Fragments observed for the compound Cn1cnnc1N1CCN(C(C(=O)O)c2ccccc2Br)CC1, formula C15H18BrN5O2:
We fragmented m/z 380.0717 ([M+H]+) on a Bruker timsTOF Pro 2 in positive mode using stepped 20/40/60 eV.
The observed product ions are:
>30%: 380.072 [C15H19BrN5O2+]
5-30%: 111.067 [C4H7N4+],111.092,125.081 [C5H9N4+],168.124 [C7H14N5+],338.080
<5%: 152.921,155.068,247.115
